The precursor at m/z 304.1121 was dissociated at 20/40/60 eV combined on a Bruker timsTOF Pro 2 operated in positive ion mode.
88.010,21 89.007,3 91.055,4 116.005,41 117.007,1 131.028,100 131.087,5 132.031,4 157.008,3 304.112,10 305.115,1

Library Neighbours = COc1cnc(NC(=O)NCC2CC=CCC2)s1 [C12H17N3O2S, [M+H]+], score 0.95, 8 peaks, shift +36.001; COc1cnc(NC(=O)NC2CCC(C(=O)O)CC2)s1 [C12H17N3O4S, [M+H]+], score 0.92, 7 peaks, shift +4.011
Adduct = [M+H]+
Neutral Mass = 303.1041
Formula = C15H17N3O2S
Diagnostic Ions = 91.055 = benzyl/tropylium
Smiles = COc1cnc(NC(=O)NC2CCc3ccccc3C2)s1
